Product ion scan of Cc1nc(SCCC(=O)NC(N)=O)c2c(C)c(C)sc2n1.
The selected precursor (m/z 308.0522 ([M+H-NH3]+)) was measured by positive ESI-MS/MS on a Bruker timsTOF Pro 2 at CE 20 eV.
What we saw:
mass/charge intensity label
145.066 59
155.059 4
177.049 6 C9H9N2S+
177.067 10
211.037 100 C9H11N2S2+
265.049 10
308.052 38 C13H14N3O2S2+
Ion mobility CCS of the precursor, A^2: 166.5
